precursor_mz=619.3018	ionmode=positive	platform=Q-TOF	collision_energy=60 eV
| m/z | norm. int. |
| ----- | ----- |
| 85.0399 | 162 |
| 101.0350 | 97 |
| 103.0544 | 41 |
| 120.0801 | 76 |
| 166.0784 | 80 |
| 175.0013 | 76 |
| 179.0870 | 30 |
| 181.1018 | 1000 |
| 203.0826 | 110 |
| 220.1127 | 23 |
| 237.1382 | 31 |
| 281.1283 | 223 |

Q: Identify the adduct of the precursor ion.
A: [2M+H]+
Q: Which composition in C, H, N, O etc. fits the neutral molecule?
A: C18H19N3O2
Q: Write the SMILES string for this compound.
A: C(NC(=O)C1CNC(=O)N1)C(c1ccccc1)c1ccccc1
